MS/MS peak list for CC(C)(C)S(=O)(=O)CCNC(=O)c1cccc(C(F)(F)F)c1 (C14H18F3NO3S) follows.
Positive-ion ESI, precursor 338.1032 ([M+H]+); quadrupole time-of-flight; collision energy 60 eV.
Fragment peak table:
145.0265:100 (C7H4F3+), 173.0228:89
